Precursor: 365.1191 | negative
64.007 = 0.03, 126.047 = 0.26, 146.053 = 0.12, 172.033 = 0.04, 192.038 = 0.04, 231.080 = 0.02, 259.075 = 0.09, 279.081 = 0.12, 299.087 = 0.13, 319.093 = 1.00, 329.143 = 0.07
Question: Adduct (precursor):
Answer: [M+Cl]-
Question: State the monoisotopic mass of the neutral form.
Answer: 330.1503
Question: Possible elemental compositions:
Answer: C14H20F2N4O3 (-2.0 ppm), C13H24F2O7 (+2.1 ppm), C17H27FOS2 (+2.9 ppm), C9H23FN6O4S (+3.5 ppm), C12H20ClFN8 (+4.1 ppm); 23 CHNOPSFCl formulas within 5 ppm
Question: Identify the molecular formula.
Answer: C14H20F2N4O3
Question: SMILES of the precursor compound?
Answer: Cn1ncc(NC(=O)N2CCOC(C3CCCO3)C2)c1C(F)F
Question: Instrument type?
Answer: Orbitrap ID-X, MSn scans merged into one pseudo-MS2
Question: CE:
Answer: stepped or merged NCE 15/20/40/60
